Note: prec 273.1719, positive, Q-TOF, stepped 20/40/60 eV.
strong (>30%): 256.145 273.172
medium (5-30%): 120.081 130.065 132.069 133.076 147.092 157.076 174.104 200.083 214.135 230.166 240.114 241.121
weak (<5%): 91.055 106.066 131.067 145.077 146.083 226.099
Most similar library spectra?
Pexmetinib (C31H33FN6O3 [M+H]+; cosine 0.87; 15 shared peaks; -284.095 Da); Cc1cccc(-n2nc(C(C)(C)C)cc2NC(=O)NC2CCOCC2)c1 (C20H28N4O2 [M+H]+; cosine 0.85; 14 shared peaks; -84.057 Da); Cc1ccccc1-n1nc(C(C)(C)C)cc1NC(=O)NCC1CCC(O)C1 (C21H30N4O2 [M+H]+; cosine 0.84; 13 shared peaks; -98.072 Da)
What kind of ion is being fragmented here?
[M+H]+
Possible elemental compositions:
C12H21FN4O2 (-0.8 ppm), C15H20N4O (+3.4 ppm), C14H24O5 (+8.3 ppm), C8H17FN10 (+9.0 ppm); 11 CHNOPSFCl formulas within 10 ppm
Molecular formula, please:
C15H20N4O
Determine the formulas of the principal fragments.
256.145 C15H18N3O+; 230.166 C14H20N3+; 200.083 C11H10N3O+
Total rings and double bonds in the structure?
8
In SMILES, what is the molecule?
Cc1ccc(-n2nc(C(C)(C)C)cc2NC(N)=O)cc1
Can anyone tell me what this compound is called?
[3-tert-butyl-1-(4-methylphenyl)-1H-pyrazol-5-yl]urea
